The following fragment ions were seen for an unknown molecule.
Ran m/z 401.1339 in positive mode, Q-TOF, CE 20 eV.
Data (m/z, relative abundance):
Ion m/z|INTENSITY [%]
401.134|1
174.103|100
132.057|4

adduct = [M+H]+
formula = C20H25BrN4
groups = secondary amine, benzene ring, pyridine, pyrazole, aryl bromide
smiles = CC(C)n1ncc2cc(CNC(C)(C)Cc3ccc(Br)cc3)cnc21
